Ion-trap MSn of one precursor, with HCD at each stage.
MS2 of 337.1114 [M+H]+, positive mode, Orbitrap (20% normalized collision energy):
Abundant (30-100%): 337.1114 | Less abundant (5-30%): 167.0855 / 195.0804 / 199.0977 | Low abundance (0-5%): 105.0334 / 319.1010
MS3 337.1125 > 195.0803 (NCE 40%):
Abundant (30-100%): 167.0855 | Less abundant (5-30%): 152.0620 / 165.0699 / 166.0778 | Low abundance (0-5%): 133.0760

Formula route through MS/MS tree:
C18H17N4OS+ -(C4H6N4S)-> C14H11O+
Molecular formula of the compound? C18H16N4OS
What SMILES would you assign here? Nc1cc(N)nc(SC(C(=O)c2ccccc2)c2ccccc2)n1
Title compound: 2-[(4,6-diaminopyrimidin-2-yl)sulfanyl]-1,2-diphenylethanone
